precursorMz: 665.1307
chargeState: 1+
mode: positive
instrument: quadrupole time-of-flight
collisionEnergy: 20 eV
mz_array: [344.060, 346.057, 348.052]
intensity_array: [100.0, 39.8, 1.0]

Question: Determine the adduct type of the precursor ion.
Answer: [2M+Na]+
Question: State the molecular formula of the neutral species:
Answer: C15H16ClN3OS
Question: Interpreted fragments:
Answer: 344.060 C15H16ClN3NaOS+
